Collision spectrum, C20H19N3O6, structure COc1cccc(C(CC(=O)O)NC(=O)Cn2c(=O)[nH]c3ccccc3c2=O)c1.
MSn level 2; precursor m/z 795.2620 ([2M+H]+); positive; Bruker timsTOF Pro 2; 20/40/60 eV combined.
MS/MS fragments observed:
Dominant (> 30 %): 175.0504, 203.0463, 398.1351
Intermediate (5–30 %): 137.0602, 179.0721, 220.0701, 243.0405
Minor (≤ 5 %): 146.0228
